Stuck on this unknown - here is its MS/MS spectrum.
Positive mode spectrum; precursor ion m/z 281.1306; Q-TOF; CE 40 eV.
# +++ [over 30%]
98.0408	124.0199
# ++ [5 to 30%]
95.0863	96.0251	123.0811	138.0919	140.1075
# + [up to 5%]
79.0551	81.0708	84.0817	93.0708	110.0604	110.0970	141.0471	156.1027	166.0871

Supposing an [M+H]+ ion, M works out to 281.1306 - 1.0073 = 280.1233 Da.
Filtering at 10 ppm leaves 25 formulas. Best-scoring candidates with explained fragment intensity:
C11H18F2N2O4 -0.5 ppm, 77%
C7H17FN8OS +1.1 ppm, 77%
C14H17FN2O3 +3.6 ppm, 100%
C8H18FN6O2P +7.3 ppm, 77%
C7H14F2N8O2 +9.1 ppm, 76%
Final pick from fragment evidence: C14H17FN2O3, at +3.6 ppm, RDBE 7.
Taking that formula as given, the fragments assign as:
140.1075 C8H14NO+, loss of C6H4FNO2
138.0919 C8H12NO+, loss of C6H6FNO2
124.0199 C6H3FNO+, loss of C8H15NO2
110.0970 C7H12N+, loss of C7H6FNO3
98.0408 C5H5FN+, loss of C9H13NO3
96.0251 C5H3FN+, loss of C9H15NO3
95.0863 C7H11+, loss of C7H7FN2O3
Solution: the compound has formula C14H17FN2O3 and SMILES O=C(O)CCC1CCCCN1C(=O)c1ccncc1F.
